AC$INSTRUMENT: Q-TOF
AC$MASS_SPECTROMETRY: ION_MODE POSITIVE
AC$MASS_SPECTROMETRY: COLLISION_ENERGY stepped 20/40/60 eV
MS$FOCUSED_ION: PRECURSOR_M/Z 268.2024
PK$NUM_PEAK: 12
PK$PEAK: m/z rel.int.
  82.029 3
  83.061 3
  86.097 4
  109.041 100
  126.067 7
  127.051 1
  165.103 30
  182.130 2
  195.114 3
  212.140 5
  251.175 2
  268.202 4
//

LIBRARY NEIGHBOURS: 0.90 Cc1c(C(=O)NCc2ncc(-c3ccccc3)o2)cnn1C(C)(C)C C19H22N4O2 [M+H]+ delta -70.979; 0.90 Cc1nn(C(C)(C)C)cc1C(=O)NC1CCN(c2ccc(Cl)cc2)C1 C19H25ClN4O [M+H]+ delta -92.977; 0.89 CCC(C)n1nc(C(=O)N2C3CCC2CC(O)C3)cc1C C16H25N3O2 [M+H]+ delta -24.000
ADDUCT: [M+H]+
FORMULA: C14H25N3O2
FRAGMENTS: 165.103 C9H13N2O+, 126.067 C5H8N3O+, 109.041 C5H5N2O+
SMILES: CCC(C)(CO)NC(=O)c1cnn(C(C)(C)C)c1C
